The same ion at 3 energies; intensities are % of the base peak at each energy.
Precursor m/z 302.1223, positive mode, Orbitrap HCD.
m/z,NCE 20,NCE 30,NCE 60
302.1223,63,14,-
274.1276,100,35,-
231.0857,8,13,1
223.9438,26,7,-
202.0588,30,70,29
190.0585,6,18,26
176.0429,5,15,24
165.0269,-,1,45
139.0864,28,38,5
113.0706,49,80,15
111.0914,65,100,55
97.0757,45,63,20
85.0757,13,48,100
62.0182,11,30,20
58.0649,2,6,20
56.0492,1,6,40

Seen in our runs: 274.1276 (C11H15F3N5+) tops the low-energy scan, 85.0757 (C4H9N2+) tops the high-energy scan.
{"adduct": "[M+H]+", "fragments": "274.1276 C11H15F3N5+; 231.0857 C9H10F3N4+; 202.0588 C8H7F3N3+; 190.0585 C7H7F3N3+; 176.0429 C6H5F3N3+; 139.0864 C7H11N2O+; 113.0706 C5H9N2O+; 111.0914 C6H11N2+", "formula": "C12H14F3N5O", "smiles": "O=C1CN(C2CN(c3nccc(C(F)(F)F)n3)C2)CCN1"}
